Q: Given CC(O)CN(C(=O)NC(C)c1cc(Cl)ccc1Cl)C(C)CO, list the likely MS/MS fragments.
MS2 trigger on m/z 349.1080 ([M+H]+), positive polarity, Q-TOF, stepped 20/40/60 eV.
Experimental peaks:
98.0969 9 C6H12N+
102.0465 3 C8H6+
116.1074 28 C6H14NO+
134.1179 100 C6H16NO2+
137.0154 4 C8H6Cl+
142.0864 3 C7H12NO2+
160.0973 4 C7H14NO3+
172.9924 9 C8H7Cl2+
190.0185 2 C8H10Cl2N+
349.1082 2 C15H23Cl2N2O3+
Collision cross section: 180.2
